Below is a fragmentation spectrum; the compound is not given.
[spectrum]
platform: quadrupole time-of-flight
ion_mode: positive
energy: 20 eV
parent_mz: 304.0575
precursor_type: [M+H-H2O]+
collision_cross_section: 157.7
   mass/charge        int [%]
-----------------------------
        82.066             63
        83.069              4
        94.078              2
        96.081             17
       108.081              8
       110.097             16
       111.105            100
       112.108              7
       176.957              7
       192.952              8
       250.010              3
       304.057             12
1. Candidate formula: C13H17ClFNO3S
2. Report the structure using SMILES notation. CC(C)(O)CN(C1CC1)S(=O)(=O)c1cccc(Cl)c1F
